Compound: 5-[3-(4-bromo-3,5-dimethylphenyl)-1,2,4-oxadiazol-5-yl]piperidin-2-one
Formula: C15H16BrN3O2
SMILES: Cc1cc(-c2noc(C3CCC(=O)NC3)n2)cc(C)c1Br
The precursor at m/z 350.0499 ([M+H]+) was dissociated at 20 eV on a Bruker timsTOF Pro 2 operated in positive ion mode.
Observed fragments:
(70.066, 8) [C4H8N+]  (98.060, 100) [C5H8NO+]  (108.045, 2) [C6H6NO+]  (126.055, 66)  (225.003, 8) [C9H10BrN2+]  (227.120, 2) [C14H15N2O+]  (242.105, 4) [C14H14N2O2+]  (271.131, 3) [C15H17N3O2+]  (321.024, 3) [C14H14BrN2O2+]  (350.050, 35) [C15H17BrN3O2+]
